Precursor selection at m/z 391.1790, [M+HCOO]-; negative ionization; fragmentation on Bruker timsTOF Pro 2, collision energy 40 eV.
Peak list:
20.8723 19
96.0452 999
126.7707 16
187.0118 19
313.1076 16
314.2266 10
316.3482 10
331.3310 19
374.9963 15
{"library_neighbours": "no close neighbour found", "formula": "C18H23FN4O2", "smiles": "n1(C)cc(CC(C)NC(=O)NC2CC(=O)N(C)C2)c2cc(F)ccc21"}
